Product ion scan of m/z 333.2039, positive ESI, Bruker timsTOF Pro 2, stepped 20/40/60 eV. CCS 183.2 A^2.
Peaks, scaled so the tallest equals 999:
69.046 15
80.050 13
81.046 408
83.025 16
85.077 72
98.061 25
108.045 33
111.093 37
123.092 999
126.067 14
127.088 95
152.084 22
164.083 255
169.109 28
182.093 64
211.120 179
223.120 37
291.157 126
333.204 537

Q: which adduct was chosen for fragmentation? [M+H]+. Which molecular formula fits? C16H24N6O2. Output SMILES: CC(=O)NC1(c2nc(C)no2)CCN(Cc2cncn2C(C)C)C1. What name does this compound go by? N-[3-(3-methyl-1,2,4-oxadiazol-5-yl)-1-{[1-(propan-2-yl)-1H-imidazol-5-yl]methyl}pyrrolidin-3-yl]acetamide.
